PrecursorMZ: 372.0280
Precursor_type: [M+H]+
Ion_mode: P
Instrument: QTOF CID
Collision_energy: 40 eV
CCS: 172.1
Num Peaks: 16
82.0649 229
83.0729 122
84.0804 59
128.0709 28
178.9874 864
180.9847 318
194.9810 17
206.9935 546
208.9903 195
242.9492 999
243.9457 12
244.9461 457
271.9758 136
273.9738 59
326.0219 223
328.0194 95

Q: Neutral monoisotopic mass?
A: 371.0206
Q: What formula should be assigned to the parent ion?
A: C13H14ClF3NO4S+
Q: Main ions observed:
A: 326.0219 C12H12ClF3NO2S+; 271.9758 C8H6ClF3NO2S+; 242.9492 C7H3ClF3O2S+; 178.9874 C7H3ClF3+; 82.0649 C5H8N+
Q: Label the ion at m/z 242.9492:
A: C7H3ClF3O2S+
Q: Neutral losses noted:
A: CH2O2 (formic acid (or H2O + CO)) to 326.0219
Q: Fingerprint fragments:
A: 84.0804 = tetrahydropyridinium (piperidine type)
Q: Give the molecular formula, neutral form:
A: C13H13ClF3NO4S
Q: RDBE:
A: 6
Q: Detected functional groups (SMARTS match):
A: carboxylic acid, sulfonamide, benzene ring, piperidine, trifluoromethyl, aryl chloride
Q: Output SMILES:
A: O=C(O)C1CCN(S(=O)(=O)c2ccc(Cl)c(C(F)(F)F)c2)CC1
Q: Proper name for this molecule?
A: 1-[4-chloro-3-(trifluoromethyl)benzenesulfonyl]piperidine-4-carboxylic acid
